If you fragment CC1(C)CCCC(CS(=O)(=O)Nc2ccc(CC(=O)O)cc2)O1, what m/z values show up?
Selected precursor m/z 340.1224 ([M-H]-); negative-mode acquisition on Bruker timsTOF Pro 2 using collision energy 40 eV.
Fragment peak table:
340.1247 18 C16H22NO5S-
296.1323 13 C15H22NO3S-
295.1262 2 C15H21NO3S-
213.0098 4 C8H7NO4S-
191.0754 15 C8H15O3S-
149.0483 100 C8H7NO2-
106.0664 3 C7H8N-
